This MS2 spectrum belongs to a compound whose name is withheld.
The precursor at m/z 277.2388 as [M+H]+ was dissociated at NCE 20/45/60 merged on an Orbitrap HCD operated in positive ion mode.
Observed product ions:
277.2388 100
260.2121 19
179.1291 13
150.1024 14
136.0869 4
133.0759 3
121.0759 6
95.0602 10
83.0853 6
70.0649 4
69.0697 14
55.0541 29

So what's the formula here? C16H28N4. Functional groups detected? primary amine; tertiary amine; pyrrolidine; pyrazole. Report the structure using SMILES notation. Cn1cc(C2CN(CCC(C)(C)C3CC3)CC2N)cn1.
